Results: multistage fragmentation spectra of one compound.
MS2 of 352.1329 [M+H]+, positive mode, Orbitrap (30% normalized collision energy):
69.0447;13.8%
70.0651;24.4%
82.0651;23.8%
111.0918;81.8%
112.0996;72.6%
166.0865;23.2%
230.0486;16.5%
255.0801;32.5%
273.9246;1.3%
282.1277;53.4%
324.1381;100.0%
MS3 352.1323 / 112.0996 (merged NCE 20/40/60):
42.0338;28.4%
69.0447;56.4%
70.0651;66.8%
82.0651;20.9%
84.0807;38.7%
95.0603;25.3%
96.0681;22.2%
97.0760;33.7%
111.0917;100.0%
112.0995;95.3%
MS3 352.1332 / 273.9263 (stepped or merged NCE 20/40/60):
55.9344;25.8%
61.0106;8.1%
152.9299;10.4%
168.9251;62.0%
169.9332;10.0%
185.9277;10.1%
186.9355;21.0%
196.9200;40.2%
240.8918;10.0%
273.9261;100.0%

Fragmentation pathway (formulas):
C16H22N3O4S+, minus C10H10NO4S gives C6H12N2+
1. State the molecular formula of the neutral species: C16H21N3O4S
2. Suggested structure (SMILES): CC(=O)Nc1cc(S(=O)(=O)N2CCN(C3CC3)C(=O)C2)ccc1C
